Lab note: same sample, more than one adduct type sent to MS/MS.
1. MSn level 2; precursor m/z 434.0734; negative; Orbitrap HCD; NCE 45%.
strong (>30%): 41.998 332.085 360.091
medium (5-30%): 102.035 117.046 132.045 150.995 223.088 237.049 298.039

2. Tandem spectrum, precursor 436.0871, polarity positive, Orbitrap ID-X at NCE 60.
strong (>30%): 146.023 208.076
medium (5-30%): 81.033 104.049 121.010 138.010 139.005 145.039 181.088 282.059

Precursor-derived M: 435.0807 from 434.0734 as [M-H]-; 435.0798 from 436.0871 as [M+H]+.
Q: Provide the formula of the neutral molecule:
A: C23H18ClN3O2S
Q: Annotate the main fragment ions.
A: from the [M+H]+ precursor, 208.076 C14H10NO+; 181.088 C13H11N+; 146.023 C8H4NO2+; 145.039 C8H5N2O+; 138.010 C7H5ClN+
Q: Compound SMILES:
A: O=C(NN=Cc1ccc(Cl)cc1)c1ccc(N2C(=O)CSC2c2ccccc2)cc1
